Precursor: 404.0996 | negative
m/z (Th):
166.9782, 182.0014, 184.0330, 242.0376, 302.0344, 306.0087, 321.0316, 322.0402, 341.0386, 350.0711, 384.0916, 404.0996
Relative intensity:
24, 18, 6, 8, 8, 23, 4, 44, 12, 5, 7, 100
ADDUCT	[M-H]-
CANDIDATE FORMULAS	C17H19ClF3N3O3 (+0.4 ppm), C16H27Cl2F2NO2S (-9.6 ppm), C15H23N3O6S2 (+10.0 ppm); 175 CHNOPSFCl formulas within 10 ppm
FORMULA	C17H19ClF3N3O3
SMILES	COc1cc(C(=O)NC(c2cnn(C)c2)C(F)(F)F)cc(Cl)c1OC(C)C
INSTRUMENT	Bruker timsTOF Pro 2
COLLISION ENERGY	stepped 20/40/60 eV
CCS	199.6
